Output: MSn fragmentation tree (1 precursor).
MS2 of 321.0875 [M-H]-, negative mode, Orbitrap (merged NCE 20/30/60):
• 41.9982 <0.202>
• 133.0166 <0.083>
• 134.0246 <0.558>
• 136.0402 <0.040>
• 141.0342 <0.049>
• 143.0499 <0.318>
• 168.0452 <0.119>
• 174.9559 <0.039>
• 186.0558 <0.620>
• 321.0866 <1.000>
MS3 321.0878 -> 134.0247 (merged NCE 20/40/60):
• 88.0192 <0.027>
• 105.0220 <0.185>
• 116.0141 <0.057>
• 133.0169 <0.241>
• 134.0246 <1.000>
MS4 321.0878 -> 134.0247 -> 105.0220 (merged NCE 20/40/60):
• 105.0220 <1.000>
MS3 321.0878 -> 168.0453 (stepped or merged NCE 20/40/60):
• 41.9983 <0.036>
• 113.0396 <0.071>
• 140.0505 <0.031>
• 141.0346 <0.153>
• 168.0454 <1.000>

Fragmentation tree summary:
C18H13N2O4- -(C11H9NO2)-> C7H4NO2- -(CHO)-> C6H3NO-
C18H13N2O4- -(C7H7NO3)-> C11H6NO-
FORMULA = C18H14N2O4
SMILES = O=C(NN=Cc1ccc(O)c(O)c1)c1cc2ccccc2cc1O
NAME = Dynasore
